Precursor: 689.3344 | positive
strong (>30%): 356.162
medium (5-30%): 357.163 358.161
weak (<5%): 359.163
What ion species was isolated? [2M+Na]+. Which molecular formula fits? C14H27N3O4S. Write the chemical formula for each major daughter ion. 356.162 C14H27N3NaO4S+. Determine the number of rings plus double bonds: 3. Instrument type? Bruker timsTOF Pro 2. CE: 40 eV. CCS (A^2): 249.1.
